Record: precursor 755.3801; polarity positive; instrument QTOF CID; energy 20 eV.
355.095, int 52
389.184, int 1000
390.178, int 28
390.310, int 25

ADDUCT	[2M+Na]+
FORMULA	C22H26N2O3
FRAGMENTS	389.184 C22H26N2NaO3+
